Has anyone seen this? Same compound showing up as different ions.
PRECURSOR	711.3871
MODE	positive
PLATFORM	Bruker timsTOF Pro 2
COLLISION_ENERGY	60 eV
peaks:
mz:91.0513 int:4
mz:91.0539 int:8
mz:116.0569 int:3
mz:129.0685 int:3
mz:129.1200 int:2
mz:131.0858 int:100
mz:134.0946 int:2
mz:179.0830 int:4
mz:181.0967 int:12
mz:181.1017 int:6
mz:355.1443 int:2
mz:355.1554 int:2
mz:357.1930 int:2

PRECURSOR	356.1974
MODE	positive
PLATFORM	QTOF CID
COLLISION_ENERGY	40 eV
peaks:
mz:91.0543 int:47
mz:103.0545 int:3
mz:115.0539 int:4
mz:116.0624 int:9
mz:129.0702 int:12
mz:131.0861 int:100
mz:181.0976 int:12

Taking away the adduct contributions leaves 355.1899 from 711.3871 as [2M+H]+; 355.1901 from 356.1974 as [M+H]+.
FORMULA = C20H25N3O3
FRAGMENTS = from the [M+H]+ precursor, 181.0976 C9H13N2O2+; 131.0861 C10H11+; 129.0702 C10H9+; 116.0624 C9H8+; 91.0543 C7H7+
SMILES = CC12CN(CC(=O)NC(c3ccccc3)C3CC3)CC1(C)C(=O)NC2=O
